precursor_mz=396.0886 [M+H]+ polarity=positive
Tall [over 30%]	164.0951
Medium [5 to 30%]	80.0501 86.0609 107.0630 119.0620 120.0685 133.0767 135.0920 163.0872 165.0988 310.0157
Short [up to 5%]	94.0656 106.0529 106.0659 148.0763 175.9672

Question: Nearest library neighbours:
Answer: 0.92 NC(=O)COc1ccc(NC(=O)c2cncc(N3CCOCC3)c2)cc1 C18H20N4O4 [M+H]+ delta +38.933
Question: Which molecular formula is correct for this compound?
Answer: C18H19Cl2N3O3
Question: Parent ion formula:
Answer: C18H20Cl2N3O3+
Question: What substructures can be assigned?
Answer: amide; benzene ring; pyridine; morpholine; aryl chloride
Question: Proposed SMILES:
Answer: CCOc1c(Cl)cc(NC(=O)c2cncc(N3CCOCC3)c2)cc1Cl
Question: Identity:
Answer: N-(3,5-dichloro-4-ethoxyphenyl)-5-(morpholin-4-yl)pyridine-3-carboxamide
Question: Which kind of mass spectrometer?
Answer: Bruker timsTOF Pro 2
Question: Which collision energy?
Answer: 60 eV
Question: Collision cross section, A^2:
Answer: 191.7
